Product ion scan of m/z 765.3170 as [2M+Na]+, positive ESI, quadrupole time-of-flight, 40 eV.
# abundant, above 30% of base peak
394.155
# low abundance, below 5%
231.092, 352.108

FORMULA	C20H22FN3O3
RDBE	11
SMILES	CC(C)Oc1cccnc1C(=O)NC1CCCN(c2ccccc2F)C1=O
